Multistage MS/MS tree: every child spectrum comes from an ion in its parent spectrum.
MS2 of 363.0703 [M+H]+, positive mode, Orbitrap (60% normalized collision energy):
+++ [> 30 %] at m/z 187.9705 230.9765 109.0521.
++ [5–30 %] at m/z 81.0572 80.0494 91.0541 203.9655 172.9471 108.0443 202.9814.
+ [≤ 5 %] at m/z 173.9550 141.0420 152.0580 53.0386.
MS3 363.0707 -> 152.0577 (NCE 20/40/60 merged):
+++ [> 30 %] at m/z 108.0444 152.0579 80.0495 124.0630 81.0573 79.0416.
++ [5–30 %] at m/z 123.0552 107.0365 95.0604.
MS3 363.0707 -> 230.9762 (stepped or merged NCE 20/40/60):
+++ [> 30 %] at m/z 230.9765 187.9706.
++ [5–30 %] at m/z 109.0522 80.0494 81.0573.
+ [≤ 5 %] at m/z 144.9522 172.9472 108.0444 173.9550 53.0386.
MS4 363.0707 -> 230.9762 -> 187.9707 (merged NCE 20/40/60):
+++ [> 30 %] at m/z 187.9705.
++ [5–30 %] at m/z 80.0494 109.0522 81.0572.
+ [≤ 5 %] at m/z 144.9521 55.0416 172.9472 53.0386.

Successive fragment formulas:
C17H20BrN2O2+ -(C10H12Br)-> C7H8N2O2+
C17H20BrN2O2+ -(C10H12)-> C7H8BrN2O2+ -(CHNO)-> C6H7BrNO+
{"formula": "C17H19BrN2O2", "smiles": "C(C)C(C)(NC(=O)c1cc(=O)n(C)cc1Br)c1ccccc1"}
